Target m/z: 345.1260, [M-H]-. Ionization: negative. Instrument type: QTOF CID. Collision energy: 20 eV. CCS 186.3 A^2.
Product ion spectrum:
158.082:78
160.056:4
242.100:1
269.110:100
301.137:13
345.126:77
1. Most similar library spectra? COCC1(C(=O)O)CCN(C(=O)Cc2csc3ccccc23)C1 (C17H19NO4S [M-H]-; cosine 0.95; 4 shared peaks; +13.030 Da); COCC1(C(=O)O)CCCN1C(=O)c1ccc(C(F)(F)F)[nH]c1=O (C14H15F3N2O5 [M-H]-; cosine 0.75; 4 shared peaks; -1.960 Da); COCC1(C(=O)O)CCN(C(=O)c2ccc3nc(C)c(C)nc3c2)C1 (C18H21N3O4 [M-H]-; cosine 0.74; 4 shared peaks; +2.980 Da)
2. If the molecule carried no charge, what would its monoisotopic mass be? 346.1329
3. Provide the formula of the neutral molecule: C18H19FN2O4
4. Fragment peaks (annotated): 301.137 C17H18FN2O2-; 269.110 C16H14FN2O-; 160.056 C10H7FN-; 158.082 C7H12NO3-
5. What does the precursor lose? CO2 (carbon dioxide) to 301.137
6. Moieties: carboxylic acid, amide, methoxy, benzene ring, pyrrolidine, aryl fluoride
7. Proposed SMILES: COCC1(C(=O)O)CCN(C(=O)c2c[nH]cc2-c2ccc(F)cc2)C1
8. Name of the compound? 1-[4-(4-fluorophenyl)-1H-pyrrole-3-carbonyl]-3-(methoxymethyl)pyrrolidine-3-carboxylic acid
